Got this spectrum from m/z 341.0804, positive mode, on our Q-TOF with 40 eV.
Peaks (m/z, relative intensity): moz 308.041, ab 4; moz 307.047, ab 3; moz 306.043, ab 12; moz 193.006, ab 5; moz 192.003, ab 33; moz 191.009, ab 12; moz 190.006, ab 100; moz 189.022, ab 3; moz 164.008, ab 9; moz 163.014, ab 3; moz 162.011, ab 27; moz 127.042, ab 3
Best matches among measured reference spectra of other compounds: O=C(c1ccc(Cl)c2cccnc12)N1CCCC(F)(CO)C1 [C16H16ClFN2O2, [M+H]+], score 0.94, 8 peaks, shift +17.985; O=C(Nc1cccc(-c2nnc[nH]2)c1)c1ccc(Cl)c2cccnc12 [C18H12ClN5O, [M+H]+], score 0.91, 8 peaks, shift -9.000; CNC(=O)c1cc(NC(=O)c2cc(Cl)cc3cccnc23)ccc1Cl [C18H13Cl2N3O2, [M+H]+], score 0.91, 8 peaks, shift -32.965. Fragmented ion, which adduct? [M+H]+. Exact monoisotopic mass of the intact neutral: 340.0727. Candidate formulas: C14H16N2O6S (+0.6 ppm), C17H13ClN4O2 (+1.2 ppm), C7H19ClF2N6OS2 (+3.8 ppm), C13H17N4O3PS (-8.2 ppm); 115 CHNOPSFCl formulas within 10 ppm. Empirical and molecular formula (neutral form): C17H13ClN4O2. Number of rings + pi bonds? 13. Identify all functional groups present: amide; urea; benzene ring; pyridine; aryl chloride. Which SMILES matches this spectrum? NC(=O)Nc1cccc(NC(=O)c2cc(Cl)cc3cccnc23)c1. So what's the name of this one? N-[3-(carbamoylamino)phenyl]-6-chloroquinoline-8-carboxamide.
